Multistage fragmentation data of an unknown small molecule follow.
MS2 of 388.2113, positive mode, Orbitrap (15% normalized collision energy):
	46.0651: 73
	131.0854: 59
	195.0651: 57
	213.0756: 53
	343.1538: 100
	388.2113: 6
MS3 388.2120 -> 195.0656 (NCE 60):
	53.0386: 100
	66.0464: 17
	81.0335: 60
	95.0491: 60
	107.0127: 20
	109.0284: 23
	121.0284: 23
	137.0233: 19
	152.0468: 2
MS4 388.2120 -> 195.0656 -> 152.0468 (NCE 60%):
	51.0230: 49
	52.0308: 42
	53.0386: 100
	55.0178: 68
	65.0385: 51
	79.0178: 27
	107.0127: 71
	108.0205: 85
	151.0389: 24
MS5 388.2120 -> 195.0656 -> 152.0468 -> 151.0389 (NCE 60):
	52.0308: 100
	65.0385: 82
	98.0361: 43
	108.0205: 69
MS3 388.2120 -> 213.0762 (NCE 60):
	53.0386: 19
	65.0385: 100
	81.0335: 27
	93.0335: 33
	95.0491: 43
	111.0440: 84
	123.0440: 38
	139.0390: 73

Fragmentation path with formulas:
C22H30NO5+ -(C12H19NO)-> C10H11O4+ -(C2H3O)-> C8H8O3+ -(H)-> C8H7O3+
C22H30NO5+ -(C12H17N)-> C10H13O5+
adduct: [M+H]+
formula: C22H29NO5
smiles: CCC(COC(=O)c1cc(OC)c(OC)c(OC)c1)(c1ccccc1)N(C)C
